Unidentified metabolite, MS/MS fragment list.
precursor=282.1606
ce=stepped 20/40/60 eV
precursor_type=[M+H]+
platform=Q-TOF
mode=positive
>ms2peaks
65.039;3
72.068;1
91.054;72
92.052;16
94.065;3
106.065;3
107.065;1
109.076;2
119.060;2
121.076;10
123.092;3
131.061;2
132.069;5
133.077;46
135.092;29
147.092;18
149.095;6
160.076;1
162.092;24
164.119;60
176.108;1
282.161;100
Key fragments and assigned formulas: 164.119 C9H14N3+; 162.092 C10H12NO+; 147.092 C9H11N2+; 135.092 C8H11N2+; 133.077 C8H9N2+; 132.069 C8H8N2+; 121.076 C7H9N2+; 91.054 C7H7+. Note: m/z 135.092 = C8H11N2+. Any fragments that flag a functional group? 91.054 = benzyl/tropylium. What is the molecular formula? C17H19N3O. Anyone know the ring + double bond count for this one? 10. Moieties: amide, aniline nitrogen, benzene ring, pyridine. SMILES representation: CN1CCN(C(=O)Cc2ccccc2)Cc2cccnc21. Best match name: 1-{1-methyl-1H,2H,3H,4H,5H-pyrido[2,3-e][1,4]diazepin-4-yl}-2-phenylethan-1-one.
